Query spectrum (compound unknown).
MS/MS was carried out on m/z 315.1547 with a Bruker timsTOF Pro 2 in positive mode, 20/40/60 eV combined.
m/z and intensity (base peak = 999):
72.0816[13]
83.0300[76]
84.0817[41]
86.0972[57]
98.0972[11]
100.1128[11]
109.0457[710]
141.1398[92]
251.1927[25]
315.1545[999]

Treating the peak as [M+H]+ leaves a neutral of 315.1547 - 1.0073 = 314.1474 Da.
10 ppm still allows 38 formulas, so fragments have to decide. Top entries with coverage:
C13H17F3N6 +2.4 ppm, 98%
C15H23FN2O2S +3.2 ppm, 100%
C12H19FN6O3 -9.1 ppm, 98%
Equal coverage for C15H23FN2O2S and C13H17F3N6 in the MS/MS; the formula we report is C15H23FN2O2S (+3.2 ppm, RDBE 5).
Main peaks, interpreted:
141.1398 C8H17N2+, loss of C7H7FO2S
109.0457 C7H6F+, loss of C8H18N2O2S; fluorobenzyl
86.0972 C5H12N+, loss of C10H12FNO2S
84.0817 C5H10N+, loss of C10H14FNO2S
The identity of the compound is C1CCN(CC)CC(C)N1S(=O)(=O)Cc1cccc(F)c1, formula C15H23FN2O2S.
